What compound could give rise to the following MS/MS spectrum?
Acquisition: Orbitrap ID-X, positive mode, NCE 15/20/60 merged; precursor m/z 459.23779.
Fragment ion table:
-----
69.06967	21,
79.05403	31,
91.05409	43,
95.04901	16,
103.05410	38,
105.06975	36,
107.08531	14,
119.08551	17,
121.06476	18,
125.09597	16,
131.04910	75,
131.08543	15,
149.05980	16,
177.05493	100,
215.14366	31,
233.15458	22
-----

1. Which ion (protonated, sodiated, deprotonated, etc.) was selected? [M+H]+
2. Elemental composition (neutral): C26H34O7
3. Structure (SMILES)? O=C(C=CC=CC=CC=CC(=O)O)OC1CCC2(CO2)C(C2(C)OC2CC=C(C)C)C1OC
4. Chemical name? fumagillin
5. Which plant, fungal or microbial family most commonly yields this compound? Trichocomaceae
